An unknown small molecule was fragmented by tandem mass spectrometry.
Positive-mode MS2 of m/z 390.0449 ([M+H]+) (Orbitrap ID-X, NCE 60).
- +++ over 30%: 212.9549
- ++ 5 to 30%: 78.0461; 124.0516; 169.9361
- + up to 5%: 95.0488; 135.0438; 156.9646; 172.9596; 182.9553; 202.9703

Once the [M+H]+ adduct is accounted for, M = 390.0449 - 1.0073 = 389.0376 Da.
Allowing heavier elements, C17H16BrN3O3 fits at +0.3 ppm (RDBE 11).
Main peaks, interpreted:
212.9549 C8H6BrO2+, loss of C9H11N3O
172.9596 C6H6BrO+, loss of C11H11N3O2
169.9361 C6H3BrO+, loss of C11H14N3O2
78.0461 C6H6+, loss of C11H11BrN3O3
Identified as COc1ccc(Br)c(C(=O)NCC(c2ccco2)n2cccn2)c1 (molecular formula C17H16BrN3O3).
